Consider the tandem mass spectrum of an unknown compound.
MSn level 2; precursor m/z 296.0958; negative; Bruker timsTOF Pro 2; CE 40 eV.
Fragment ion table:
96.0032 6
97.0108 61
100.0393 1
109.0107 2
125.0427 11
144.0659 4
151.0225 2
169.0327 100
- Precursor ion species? [M-H]-
- Empirical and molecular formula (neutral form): C14H19NO4S
- Structure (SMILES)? O=C(O)CC1CN(C(=O)CCCc2cccs2)CCO1
- Compound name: 2-{4-[4-(thiophen-2-yl)butanoyl]morpholin-2-yl}acetic acid
